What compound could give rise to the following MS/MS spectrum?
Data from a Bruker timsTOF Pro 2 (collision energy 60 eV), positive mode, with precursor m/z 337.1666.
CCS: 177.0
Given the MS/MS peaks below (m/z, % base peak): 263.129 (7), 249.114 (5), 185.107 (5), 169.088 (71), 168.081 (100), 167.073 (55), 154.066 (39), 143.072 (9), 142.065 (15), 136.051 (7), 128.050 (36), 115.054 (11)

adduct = [M+H]+
precursor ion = C19H21N4O2+
fragments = 169.088 C12H11N+; 168.081 C12H10N+; 167.073 C12H9N+
formula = C19H20N4O2
smiles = COCCn1ccc(NC(=O)c2cc(C3CC3)nc3ccccc23)n1
